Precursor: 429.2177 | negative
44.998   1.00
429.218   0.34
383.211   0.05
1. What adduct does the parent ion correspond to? [M+HCOO]-
2. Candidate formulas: C18H32N4O3S (0.0 ppm), C18H29F5N2O (-1.3 ppm), C11H29FN10O2S (+4.0 ppm); 29 CHNOPSFCl formulas within 5 ppm
3. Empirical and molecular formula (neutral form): C18H32N4O3S
4. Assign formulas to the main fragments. 383.211 C18H31N4O3S-
5. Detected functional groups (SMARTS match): primary amine, sulfonamide, urea, pyrrolidine
6. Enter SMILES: CS(=O)(=O)N1CCCC1CNC(=O)NCC1(N)C2CC3CC(C2)CC1C3
7. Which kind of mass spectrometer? Orbitrap ID-X
8. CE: 20% (normalized)
